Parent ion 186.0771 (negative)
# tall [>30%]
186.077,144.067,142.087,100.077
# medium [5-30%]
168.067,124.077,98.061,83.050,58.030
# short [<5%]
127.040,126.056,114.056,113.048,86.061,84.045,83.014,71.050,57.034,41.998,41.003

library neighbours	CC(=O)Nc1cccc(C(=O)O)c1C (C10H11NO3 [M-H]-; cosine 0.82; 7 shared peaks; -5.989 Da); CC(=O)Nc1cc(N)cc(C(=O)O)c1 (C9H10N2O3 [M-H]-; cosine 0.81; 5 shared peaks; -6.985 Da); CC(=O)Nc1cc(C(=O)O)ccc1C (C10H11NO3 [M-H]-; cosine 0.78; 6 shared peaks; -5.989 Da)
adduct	[M-H]-
candidate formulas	C8H13NO4 (-0.4 ppm)
formula	C8H13NO4
fragments	144.067 C6H10NO3-; 142.087 C7H12NO2-; 100.077 C5H10NO-; 98.061 C5H8NO-; 58.030 C2H4NO-
class	Organic acids and derivatives > Keto acids and derivatives > Medium-chain keto acids and derivatives
name	Alaremycin 2
smiles	CC(=O)NC(C)C(=O)CCC(=O)O
instrument	Orbitrap ID-X
collision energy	20% (normalized)
